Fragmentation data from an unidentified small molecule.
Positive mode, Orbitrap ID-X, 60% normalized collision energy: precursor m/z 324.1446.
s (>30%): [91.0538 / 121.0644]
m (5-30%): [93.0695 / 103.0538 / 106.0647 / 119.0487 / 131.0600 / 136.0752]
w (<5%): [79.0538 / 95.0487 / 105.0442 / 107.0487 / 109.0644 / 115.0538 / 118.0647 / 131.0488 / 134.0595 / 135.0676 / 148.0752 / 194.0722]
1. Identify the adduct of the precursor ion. [M+H]+
2. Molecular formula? C17H17N5O2
3. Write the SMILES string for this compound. O=C(NCCc1ccc(O)cc1)C(c1ccccc1)n1cnnn1
